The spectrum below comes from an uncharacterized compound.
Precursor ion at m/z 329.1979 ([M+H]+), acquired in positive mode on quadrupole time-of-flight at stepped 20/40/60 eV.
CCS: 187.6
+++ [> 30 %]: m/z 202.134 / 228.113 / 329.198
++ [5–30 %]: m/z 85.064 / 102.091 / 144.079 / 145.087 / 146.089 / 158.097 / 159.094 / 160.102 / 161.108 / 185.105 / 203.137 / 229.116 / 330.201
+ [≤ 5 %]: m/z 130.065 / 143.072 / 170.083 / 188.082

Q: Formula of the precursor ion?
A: C18H25N4O2+
Q: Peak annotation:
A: 228.113 C13H14N3O+; 202.134 C12H16N3+; 102.091 C5H12NO+
Q: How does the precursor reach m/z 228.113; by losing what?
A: C5H11NO
Q: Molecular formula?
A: C18H24N4O2
Q: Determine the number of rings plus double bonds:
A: 9
Q: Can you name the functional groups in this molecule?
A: urea, benzene ring, pyrazole
Q: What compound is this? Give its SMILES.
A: Cc1cc(C)cc(-n2nc(NC(=O)NCC3CCCO3)cc2C)c1
